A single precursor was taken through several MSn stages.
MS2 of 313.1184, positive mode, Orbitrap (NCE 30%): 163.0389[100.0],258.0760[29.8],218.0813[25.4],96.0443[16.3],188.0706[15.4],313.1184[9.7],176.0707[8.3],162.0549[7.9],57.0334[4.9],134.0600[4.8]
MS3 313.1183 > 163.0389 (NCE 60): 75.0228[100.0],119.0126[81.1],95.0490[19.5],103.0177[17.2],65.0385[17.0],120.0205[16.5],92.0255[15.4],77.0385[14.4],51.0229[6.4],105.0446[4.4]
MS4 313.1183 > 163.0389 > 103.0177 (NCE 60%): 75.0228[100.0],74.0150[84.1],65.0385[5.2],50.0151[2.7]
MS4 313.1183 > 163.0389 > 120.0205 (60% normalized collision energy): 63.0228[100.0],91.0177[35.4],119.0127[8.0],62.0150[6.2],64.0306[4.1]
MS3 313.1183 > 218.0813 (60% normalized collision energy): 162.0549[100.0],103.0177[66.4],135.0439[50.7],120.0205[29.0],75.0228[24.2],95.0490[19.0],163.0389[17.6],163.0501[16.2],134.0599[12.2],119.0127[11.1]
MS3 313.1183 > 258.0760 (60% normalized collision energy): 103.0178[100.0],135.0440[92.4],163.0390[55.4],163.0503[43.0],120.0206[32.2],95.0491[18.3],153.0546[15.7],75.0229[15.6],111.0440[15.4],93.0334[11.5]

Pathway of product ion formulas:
C17H17N2O4+ -(C8H10N2O)-> C9H7O3+ -(C2H4O2)-> C7H3O+
C17H17N2O4+ -(C8H10N2O)-> C9H7O3+ -(C2H3O)-> C7H4O2+
C17H17N2O4+ -(C5H5NO)-> C12H12NO3+
C17H17N2O4+ -(C3H5N)-> C14H12NO4+
What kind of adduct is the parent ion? [M+H]+. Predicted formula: C17H16N2O4. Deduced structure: COC(=O)c1ccc(C(=O)N2CC(Oc3cccnc3)C2)cc1.
